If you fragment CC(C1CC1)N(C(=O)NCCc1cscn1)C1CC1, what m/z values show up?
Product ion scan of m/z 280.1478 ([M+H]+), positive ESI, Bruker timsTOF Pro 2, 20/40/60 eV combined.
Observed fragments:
# Strong [over 30%]
155.0280 [C6H7N2OS+], 112.0219 [C5H6NS+], 129.0485 [C5H9N2S+], 212.0859 [C9H14N3OS+]
# Medium [5 to 30%]
280.1480 [C14H22N3OS+], 85.0109, 69.0701 [C5H9+], 126.1280 [C8H16N+]
CCS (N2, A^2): 165.2
